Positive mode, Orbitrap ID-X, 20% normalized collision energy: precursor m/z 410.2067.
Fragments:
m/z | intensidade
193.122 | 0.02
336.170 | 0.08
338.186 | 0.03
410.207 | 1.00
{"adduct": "[M+H]+", "candidate_formulas": "C13H25F2N9O4 (-0.8 ppm), C23H27N3O4 (-1.8 ppm), C18H30F3N3O2S (-4.1 ppm); 42 CHNOPSFCl formulas within 5 ppm", "formula": "C23H27N3O4", "groups": "ester; benzene ring; pyrimidine", "smiles": "CCOC(=O)c1nc(NCCc2ccc(OCC)c(OCC)c2)c2ccccc2n1"}
